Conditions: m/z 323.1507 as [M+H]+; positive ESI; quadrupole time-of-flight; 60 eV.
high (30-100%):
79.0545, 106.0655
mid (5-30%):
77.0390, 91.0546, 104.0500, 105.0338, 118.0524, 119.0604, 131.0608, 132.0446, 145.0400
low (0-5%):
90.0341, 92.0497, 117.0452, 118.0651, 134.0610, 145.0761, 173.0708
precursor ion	C18H19N4O2+
formula	C18H18N4O2
smiles	NC(=O)C(NC(=O)CCn1cnc2ccccc21)c1ccccc1
